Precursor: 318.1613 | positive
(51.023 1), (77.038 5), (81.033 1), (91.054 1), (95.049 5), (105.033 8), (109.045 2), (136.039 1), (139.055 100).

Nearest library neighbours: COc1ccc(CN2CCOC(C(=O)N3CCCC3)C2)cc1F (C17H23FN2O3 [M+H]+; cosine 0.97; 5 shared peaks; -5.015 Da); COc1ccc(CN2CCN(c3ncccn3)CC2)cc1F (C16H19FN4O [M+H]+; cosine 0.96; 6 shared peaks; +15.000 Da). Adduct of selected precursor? [M+H]+. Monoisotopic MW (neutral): 317.1540. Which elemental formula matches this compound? C17H20FN3O2. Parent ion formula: C17H21FN3O2+. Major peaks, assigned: 139.055 C8H8FO+, 105.033 C7H5O+, 95.049 C6H7O+, 77.038 C6H5+. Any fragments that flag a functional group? 77.038 = phenyl. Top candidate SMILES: COc1ccc(Cn2cc3c(n2)CC(C)(C)CNC3=O)cc1F. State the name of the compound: 2-[(3-fluoro-4-methoxyphenyl)methyl]-7,7-dimethyl-2H,4H,5H,6H,7H,8H-pyrazolo[4,3-c]azepin-4-one. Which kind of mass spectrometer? Orbitrap ID-X. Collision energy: NCE 60%.
